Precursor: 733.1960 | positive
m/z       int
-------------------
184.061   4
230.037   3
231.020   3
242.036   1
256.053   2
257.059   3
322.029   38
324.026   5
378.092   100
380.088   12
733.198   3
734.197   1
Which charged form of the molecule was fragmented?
[2M+Na]+
Computed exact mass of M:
355.1024
Neutral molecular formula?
C15H21N3O3S2
SMILES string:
O=C(NCCS(=O)(=O)C(C)(C)C)c1nc(SC)n2ccccc12
Instrument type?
Bruker timsTOF Pro 2
Collision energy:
20/40/60 eV combined
Collision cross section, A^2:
254.8
